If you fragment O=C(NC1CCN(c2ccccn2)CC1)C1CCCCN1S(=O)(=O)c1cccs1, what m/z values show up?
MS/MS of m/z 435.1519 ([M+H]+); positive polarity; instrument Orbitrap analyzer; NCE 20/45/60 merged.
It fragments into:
mz = np.array([98.990, 107.060, 133.076, 146.957, 161.107, 166.069, 230.031, 435.152])
intensity = np.array([11, 100, 13, 97, 42, 6, 78, 43])
annotation = ["", "C6H7N2+", "C8H9N2+", "C4H3O2S2+", "C10H13N2+", "", "C9H12NO2S2+", "C20H27N4O3S2+"]
